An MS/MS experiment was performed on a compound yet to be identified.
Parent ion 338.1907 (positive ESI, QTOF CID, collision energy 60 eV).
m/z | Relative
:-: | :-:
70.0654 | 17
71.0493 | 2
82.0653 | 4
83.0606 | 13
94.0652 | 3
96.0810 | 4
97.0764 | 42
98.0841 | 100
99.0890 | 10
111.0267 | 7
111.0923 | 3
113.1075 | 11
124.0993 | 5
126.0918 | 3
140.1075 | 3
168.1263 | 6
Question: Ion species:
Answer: [M+H]+
Question: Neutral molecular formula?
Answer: C17H27N3O2S
Question: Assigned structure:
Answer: O=C(CN1CCN(CC2CCCO2)CC1)NCCc1ccsc1
